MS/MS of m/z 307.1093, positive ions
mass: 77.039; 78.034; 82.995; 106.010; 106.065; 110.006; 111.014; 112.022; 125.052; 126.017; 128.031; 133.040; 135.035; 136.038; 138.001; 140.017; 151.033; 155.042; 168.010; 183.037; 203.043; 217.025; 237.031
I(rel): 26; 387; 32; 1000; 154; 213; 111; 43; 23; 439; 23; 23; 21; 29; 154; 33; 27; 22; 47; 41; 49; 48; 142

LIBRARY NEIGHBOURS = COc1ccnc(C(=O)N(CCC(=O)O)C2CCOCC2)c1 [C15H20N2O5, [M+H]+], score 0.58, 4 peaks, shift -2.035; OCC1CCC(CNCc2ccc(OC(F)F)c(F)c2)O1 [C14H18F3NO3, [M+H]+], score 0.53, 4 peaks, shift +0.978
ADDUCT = [M+H]+
NEUTRAL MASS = 306.1014
FORMULA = C13H17F3N2OS
FRAGMENTS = 138.001 C6H4NOS+; 126.017 C3H3F3NO+; 110.006 C5H4NS+; 106.010 C3H2F2NO+; 78.034 C5H4N+
SMILES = CCSc1ccc(C(=O)N(CC(F)(F)F)C(C)C)cn1
NAME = 6-(ethylsulfanyl)-N-(propan-2-yl)-N-(2,2,2-trifluoroethyl)pyridine-3-carboxamide
INSTRUMENT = Bruker timsTOF Pro 2
COLLISION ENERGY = 60 eV
CCS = 168.0
